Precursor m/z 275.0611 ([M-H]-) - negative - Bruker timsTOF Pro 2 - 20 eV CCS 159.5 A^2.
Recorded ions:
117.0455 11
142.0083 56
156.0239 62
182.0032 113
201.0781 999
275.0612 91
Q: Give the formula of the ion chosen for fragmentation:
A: C12H11N4O2S-
Q: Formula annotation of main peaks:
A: 182.0032 C6H4N3O2S-, 156.0239 C5H6N3OS-, 142.0083 C4H4N3OS-
Q: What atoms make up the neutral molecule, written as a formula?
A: C12H12N4O2S
Q: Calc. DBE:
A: 9
Q: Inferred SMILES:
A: Cc1n[nH]c(SCC(=O)Nc2ccccc2)nc1=O
